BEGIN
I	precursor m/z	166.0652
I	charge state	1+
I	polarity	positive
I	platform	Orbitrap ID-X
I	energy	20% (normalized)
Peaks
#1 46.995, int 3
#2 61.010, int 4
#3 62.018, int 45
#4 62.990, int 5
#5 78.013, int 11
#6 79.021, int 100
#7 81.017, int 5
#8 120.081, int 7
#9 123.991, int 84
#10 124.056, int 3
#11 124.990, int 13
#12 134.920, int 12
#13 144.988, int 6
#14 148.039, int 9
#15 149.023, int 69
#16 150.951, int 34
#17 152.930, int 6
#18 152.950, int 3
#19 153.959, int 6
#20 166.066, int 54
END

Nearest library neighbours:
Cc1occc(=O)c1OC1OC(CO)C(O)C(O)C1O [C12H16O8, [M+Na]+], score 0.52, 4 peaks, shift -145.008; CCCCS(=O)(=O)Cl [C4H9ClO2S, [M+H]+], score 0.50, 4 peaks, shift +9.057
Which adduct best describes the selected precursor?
[M+H-2H2O]+
Calc. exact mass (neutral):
201.0790
Based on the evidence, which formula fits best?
C12H11NO2
Which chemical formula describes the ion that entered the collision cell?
C12H8N+
RDB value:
8
